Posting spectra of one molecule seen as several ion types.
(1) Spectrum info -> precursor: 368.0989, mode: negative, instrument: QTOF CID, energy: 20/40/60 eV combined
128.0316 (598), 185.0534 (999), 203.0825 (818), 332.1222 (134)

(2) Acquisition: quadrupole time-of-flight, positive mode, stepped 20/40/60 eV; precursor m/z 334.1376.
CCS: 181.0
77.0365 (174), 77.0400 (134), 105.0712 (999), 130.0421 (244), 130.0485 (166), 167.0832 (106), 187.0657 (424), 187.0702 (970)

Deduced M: 333.1295 from 368.0989 as [M+Cl]-; 333.1303 from 334.1376 as [M+H]+.
1. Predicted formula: C17H17F2N3O2
2. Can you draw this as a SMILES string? c1cc(C)ccc1CNC(=O)NCC(=O)Nc1ccc(F)c(F)c1
